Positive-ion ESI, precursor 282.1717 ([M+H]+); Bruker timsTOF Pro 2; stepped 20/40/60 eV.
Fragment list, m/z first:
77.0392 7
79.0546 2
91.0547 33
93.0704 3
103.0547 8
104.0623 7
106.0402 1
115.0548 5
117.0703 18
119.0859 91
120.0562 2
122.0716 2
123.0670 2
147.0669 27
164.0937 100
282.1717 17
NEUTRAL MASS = 281.1640
PRECURSOR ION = C16H20N5+
FRAGMENTS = 164.0937 C7H10N5+; 147.0669 C7H7N4+; 119.0859 C9H11+; 117.0703 C9H9+; 91.0547 C7H7+
DIAGNOSTIC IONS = 91.0547 = benzyl/tropylium, 77.0392 = phenyl
FORMULA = C16H19N5
RDBE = 10
GROUPS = aniline nitrogen, benzene ring, pyrazole, pyrimidine
SMILES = Cc1nc(NC(C)c2ccccc2C)c2cnn(C)c2n1
NAME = 1,6-dimethyl-N-[1-(2-methylphenyl)ethyl]-1H-pyrazolo[3,4-d]pyrimidin-4-amine
